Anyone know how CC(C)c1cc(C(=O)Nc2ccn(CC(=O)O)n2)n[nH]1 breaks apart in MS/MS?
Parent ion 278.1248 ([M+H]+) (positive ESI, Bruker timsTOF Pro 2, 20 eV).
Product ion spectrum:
above 30% of base peak: 137.0718 / 278.1251. 5-30%: 142.0620 / 260.1149. below 5%: 96.0563.
CCS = 167.2
